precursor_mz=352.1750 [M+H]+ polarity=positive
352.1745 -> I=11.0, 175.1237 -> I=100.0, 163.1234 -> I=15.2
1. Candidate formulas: C16H27F2NO3S (-0.7 ppm), C17H20F3N5 (+1.8 ppm), C13H25F4NO5 (+2.4 ppm), C14H26F5NOS (+6.3 ppm); 40 CHNOPSFCl formulas within 10 ppm
2. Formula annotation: C17H20F3N5
3. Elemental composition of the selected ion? C17H21F3N5+
4. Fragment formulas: 175.1237 C11H15N2+, 163.1234 C10H15N2+
5. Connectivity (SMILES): Cc1cc(C(F)(F)F)nc(NCc2ccc(C)nc2N2CCCC2)n1
6. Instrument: Bruker timsTOF Pro 2
7. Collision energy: 20 eV
8. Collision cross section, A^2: 175.6
